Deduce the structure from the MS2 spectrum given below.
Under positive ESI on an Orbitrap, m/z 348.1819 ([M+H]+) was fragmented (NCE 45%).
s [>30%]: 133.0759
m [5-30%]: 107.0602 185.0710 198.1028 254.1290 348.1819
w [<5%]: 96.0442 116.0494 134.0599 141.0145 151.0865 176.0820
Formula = C20H21N5O
Smiles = n1ccccc1N1CC(N(C)C(=O)c2cc(-c3ccccc3)nn2C)C1
